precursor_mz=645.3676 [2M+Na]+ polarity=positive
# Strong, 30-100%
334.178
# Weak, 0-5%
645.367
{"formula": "C20H25NO2", "fragments": "334.178 C20H25NNaO2+", "instrument": "Bruker timsTOF Pro 2", "collision_energy": "20 eV", "ccs": "250.7"}
